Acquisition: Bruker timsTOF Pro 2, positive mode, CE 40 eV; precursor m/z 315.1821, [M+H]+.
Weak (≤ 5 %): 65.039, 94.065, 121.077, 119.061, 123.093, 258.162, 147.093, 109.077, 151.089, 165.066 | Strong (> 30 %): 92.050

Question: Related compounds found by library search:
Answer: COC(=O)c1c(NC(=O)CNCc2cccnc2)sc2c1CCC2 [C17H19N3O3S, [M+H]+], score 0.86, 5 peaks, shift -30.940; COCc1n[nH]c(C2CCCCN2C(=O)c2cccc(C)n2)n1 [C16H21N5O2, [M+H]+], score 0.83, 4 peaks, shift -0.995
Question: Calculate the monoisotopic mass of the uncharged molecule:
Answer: 314.1743
Question: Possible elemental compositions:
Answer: C9H24ClFN8O (+0.8 ppm), C17H22N4O2 (+1.7 ppm), C13H28ClFN2O3 (-7.7 ppm), C10H27FN6S2 (+8.1 ppm); 28 CHNOPSFCl formulas within 10 ppm
Question: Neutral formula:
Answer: C17H22N4O2
Question: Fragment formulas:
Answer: 92.050 C6H6N+
Question: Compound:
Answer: (2R,3R)-2-(1-ethyl-1H-pyrazol-5-yl)-N-methyl-N-[(pyridin-3-yl)methyl]oxolane-3-carboxamide
Question: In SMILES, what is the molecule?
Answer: c1cc(C2OCCC2C(=O)N(C)Cc2cccnc2)n(CC)n1
